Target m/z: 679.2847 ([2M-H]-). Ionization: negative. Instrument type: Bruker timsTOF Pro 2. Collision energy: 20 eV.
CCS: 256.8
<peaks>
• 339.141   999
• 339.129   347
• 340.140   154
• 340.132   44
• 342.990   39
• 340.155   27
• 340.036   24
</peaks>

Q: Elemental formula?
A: C16H24N2O4S
